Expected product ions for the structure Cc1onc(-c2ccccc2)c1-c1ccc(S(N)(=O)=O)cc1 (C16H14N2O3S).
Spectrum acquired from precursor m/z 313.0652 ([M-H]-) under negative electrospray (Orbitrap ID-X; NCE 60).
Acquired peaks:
192.0815;12.7(C14H10N-) 191.0735;3.9(C14H9N-) 190.0658;6.1(C14H8N-) 172.0638;7.9 144.0690;3.4 119.0500;4.4 118.0660;100.0(C8H8N-) 79.9808;22.9(H2NO2S-) 78.9730;8.6(HNO2S-) 77.9652;8.0(NO2S-) 63.9621;4.6(O2S-) 61.9703;16.1(NOS-)
